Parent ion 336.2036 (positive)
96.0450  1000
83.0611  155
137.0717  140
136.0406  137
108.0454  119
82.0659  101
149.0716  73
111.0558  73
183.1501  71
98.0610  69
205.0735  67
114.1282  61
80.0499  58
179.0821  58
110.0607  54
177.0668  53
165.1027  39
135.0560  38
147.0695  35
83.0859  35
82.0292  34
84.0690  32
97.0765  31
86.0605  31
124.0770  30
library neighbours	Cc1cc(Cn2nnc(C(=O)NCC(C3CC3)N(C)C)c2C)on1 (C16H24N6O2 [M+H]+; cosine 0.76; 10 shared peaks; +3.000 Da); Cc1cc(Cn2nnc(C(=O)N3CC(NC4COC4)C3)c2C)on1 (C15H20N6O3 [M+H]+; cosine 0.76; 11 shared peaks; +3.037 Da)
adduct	[M+H]+
candidate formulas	C16H25N5O3 (+1.7 ppm), C16H33NO2S2 (+3.1 ppm), C14H24F3N5O (+9.0 ppm); 18 CHNOPSFCl formulas within 10 ppm
formula	C16H25N5O3
fragments	205.0735 C9H9N4O2+; 114.1282 C7H16N+; 98.0610 C5H8NO+; 96.0450 C5H6NO+; 80.0499 C5H6N+
smiles	c1(C(=O)N(C)C(CO)CC(C)C)nnn(Cc2cc(C)no2)c1C
instrument	Bruker timsTOF Pro 2
collision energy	40 eV
ccs	180.9
